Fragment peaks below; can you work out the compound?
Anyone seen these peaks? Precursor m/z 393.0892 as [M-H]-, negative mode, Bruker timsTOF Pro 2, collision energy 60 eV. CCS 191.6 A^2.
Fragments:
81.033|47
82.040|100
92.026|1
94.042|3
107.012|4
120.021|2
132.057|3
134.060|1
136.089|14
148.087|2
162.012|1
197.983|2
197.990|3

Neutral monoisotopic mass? 394.0963
Q: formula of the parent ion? C18H19Cl2N4O2-
Annotated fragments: 132.057 C7H6N3-; 94.042 C4H4N3-; 82.040 C3H4N3-
What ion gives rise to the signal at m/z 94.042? C4H4N3-
Neutral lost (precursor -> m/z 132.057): C11H13Cl2NO2
So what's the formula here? C18H20Cl2N4O2
Total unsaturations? 10
Identify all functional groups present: urea; benzene ring; pyrazole; aryl chloride
Deduced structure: O=C(Nc1ccnn1CC1CCOC1)N1CCc2cc(Cl)cc(Cl)c2C1
